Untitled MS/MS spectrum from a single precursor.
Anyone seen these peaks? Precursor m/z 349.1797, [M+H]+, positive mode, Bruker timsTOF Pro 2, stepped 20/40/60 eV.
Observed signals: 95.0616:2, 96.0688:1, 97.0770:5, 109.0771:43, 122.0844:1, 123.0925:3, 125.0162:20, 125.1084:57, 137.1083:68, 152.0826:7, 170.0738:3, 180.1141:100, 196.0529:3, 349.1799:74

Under [M+H]+, neutral M equals 349.1797 - 1.0073 = 348.1724 Da.
Mass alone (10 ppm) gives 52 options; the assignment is C18H25ClN4O, error +2.1 ppm, RDBE 8.
Can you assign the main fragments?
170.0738 C9H13ClN+, loss of C9H13N3O
152.0826 C7H10N3O+, loss of C11H16ClN
137.1083 C8H13N2+, loss of C10H13ClN2O
125.1084 C7H13N2+, loss of C11H13ClN2O
125.0162 C7H6Cl+, loss of C11H20N4O; chlorobenzyl
123.0925 C7H11N2+, loss of C11H15ClN2O
109.0771 C6H9N2+, loss of C12H17ClN2O
97.0770 C5H9N2+, loss of C13H17ClN2O
Substructure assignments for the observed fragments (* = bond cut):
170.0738 *N(CC)Cc1ccccc1Cl
152.0826 *C(=O)NCc1c(C)nn(*)c1C
137.1083 *Cc1c(C)nn(CC)c1C
125.1084 *c1c(C)nn(CC)c1C
Formula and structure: C18H25ClN4O; CCN(Cc1ccccc1Cl)C(=O)NCc1c(C)nn(CC)c1C
